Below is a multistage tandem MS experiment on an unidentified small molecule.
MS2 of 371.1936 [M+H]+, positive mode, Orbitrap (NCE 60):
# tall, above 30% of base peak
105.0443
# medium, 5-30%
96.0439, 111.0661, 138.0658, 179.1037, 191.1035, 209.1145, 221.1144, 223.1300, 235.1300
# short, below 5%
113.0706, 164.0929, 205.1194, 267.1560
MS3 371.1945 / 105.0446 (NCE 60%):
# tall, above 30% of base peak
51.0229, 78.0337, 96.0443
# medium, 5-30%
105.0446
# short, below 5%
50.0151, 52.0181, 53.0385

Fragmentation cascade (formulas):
C17H23N8O2+, minus C11H18N6O2 gives C6H5N2+
FORMULA: C17H22N8O2
SMILES: C(=NNc1nc(N2CCOCC2)nc(N2CCOCC2)n1)c1ccccn1
